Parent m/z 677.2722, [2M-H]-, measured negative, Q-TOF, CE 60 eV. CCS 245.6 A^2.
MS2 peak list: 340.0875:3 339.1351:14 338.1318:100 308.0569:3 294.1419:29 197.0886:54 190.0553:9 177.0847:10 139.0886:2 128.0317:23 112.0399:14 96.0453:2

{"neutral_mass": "339.1394", "formula": "C16H19F2N3O3", "fragments": "338.1318 C16H18F2N3O3-, 128.0317 C6H4F2N-, 112.0399 C5H6NO2-", "groups": "carboxylic acid, amide, secondary amine, aniline nitrogen, benzene ring, piperazine, pyrrolidine", "smiles": "C1(C(=O)O)CCC(C(=O)N2CCN(c3cc(F)ccc3F)CC2)N1"}
